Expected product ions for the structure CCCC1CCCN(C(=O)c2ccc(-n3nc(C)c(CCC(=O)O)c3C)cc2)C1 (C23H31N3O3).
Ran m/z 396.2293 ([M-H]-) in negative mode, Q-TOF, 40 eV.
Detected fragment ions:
295.1749 ... 8
295.1830 ... 35 "C19H23N2O-"
352.2380 ... 100 "C22H30N3O-"
378.2185 ... 6 "C23H28N3O2-"
396.2270 ... 13 "C23H30N3O3-"
Collision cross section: 215.3
